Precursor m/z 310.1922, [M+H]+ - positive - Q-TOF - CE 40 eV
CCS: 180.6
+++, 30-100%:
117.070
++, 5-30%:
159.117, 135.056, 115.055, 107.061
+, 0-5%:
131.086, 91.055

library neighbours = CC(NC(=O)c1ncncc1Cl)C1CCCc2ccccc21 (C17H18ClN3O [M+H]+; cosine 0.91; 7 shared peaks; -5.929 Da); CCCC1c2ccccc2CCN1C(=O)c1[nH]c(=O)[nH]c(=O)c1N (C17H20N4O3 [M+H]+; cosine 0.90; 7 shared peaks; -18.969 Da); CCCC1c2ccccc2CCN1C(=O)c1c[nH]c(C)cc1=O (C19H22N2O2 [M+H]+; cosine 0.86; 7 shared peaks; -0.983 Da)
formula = C19H23N3O
smiles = n1ccncc1CCC(=O)NC1c2ccccc2CCCC1C
name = N-{6-methyl-6,7,8,9-tetrahydro-5H-benzo[7]annulen-5-yl}-3-(pyrazin-2-yl)propanamide
